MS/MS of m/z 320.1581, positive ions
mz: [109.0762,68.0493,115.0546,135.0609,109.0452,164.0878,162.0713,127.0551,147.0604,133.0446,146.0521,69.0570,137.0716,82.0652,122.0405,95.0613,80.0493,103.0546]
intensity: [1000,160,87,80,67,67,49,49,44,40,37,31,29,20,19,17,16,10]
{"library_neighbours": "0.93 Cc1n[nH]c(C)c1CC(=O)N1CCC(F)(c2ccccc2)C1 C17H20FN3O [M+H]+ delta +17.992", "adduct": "[M+H]+", "neutral_mass": "319.1496", "formula": "C17H19F2N3O", "precursor_ion": "C17H20F2N3O+", "fragments": "135.0609 C9H8F+, 115.0546 C9H7+, 109.0762 C6H9N2+, 109.0452 C7H6F+, 68.0493 C4H6N+", "diagnostic_ions": "109.0452 = fluorobenzyl", "smiles": "Cc1n[nH]c(C)c1CC(=O)N1CCC(F)(c2ccccc2F)C1", "instrument": "Bruker timsTOF Pro 2", "collision_energy": "60 eV", "ccs": "182.9"}
